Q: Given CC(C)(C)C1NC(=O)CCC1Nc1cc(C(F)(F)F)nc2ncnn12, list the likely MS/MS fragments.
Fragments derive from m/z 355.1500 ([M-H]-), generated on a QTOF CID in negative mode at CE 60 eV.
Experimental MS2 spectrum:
peak_mz  intensity  annotation
83.0362  7
132.0316  58  C5H2N5-
154.0223  6  C6H2F2N3-
160.0132  7
174.0156  12
175.0238  7
201.0373  6
202.0346  100  C6H3F3N5-
Collision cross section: 180.0
